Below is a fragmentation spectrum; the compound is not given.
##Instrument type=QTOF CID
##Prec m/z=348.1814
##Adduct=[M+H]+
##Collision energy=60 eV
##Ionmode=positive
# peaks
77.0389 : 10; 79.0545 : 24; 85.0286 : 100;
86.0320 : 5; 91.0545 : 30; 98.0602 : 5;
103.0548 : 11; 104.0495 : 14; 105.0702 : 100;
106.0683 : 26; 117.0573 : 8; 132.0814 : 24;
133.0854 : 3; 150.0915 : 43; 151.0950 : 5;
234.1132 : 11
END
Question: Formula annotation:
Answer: C19H25NO5
Question: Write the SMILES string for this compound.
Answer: O=C(O)CC1CN(C(=O)C(OC2CCCC2)c2ccccc2)CCO1
